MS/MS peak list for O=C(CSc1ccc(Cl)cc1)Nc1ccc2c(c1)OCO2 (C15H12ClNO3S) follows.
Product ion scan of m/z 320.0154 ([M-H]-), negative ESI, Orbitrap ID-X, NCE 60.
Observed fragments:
70.9954:11 111.0000:4 142.9718:100 156.9874:9
